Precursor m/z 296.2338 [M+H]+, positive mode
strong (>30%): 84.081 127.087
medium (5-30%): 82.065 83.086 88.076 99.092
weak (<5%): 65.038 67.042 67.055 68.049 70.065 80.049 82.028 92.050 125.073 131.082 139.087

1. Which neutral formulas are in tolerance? C9H29N9S (-0.5 ppm), C16H29N3O2 (+1.9 ppm), C13H30FN3O3 (-2.0 ppm), C11H30ClN7 (+4.7 ppm), C9H26FN9O (+7.1 ppm)
2. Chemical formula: C16H29N3O2
3. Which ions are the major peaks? 127.087 C6H11N2O+, 84.081 C5H10N+, 82.065 C5H8N+
4. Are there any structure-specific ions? 70.065 = pyrrolinium (proline/pyrrolidine immonium)
5. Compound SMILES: OCC1CN(C(=O)NCC2CCCN2C2CCCCC2)C1
6. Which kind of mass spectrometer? Bruker timsTOF Pro 2
7. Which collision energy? 60 eV
8. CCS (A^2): 173.1
